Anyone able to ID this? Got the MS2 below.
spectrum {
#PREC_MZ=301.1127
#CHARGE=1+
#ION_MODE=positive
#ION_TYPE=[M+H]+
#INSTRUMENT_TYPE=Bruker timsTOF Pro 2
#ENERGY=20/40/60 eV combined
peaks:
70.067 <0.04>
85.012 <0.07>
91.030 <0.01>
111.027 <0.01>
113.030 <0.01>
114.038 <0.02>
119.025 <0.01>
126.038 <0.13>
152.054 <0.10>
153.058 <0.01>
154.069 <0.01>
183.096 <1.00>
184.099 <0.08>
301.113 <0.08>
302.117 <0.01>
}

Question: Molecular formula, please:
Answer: C15H16N4OS
Question: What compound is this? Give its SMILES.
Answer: Cc1nc2c(s1)C(N(C)C(=O)c1ccc(C#N)[nH]1)CCC2
